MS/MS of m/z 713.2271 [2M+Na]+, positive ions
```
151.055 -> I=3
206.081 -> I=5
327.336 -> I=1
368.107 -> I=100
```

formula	C16H18F3NO4
smiles	CC(Oc1ccccc1C(F)(F)F)C(=O)N1CCCC(C(=O)O)C1
name	1-{2-[2-(trifluoromethyl)phenoxy]propanoyl}piperidine-3-carboxylic acid
instrument	Bruker timsTOF Pro 2
collision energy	20/40/60 eV combined
ccs	228.6
